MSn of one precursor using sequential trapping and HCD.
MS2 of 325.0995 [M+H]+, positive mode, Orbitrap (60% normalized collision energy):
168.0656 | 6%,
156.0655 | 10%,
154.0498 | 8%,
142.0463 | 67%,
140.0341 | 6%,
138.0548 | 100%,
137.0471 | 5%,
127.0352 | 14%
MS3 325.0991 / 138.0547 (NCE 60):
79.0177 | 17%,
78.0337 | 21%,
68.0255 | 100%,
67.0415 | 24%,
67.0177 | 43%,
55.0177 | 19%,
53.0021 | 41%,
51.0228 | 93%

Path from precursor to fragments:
C15H15F2N2O4+, minus C8H7F2NO2 gives C7H8NO2+
1. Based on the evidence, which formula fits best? C15H14F2N2O4
2. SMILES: c1c(CO)n(CC(=O)Nc2ccc(F)cc2F)cc(OC)c1=O
